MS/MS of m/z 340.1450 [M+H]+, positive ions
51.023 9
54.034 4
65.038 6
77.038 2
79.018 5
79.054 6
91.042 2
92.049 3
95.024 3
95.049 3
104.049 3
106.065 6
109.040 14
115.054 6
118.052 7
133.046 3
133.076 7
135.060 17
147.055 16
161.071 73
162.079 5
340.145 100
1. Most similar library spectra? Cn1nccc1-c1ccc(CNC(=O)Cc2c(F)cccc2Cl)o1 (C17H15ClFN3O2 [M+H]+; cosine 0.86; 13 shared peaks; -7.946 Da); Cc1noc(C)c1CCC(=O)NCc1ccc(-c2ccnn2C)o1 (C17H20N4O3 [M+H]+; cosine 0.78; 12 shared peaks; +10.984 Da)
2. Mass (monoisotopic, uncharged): 339.1383
3. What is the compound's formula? C19H18FN3O2
4. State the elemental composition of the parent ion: C19H19FN3O2+
5. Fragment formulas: 161.071 C9H9N2O+; 147.055 C8H7N2O+; 135.060 C9H8F+; 118.052 C7H6N2+; 51.023 C4H3+
6. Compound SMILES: Cn1nccc1-c1ccc(CNC(=O)C2(c3ccc(F)cc3)CC2)o1
7. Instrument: Orbitrap ID-X, MSn scans merged into one pseudo-MS2
8. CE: stepped or merged NCE 20/40/45/60
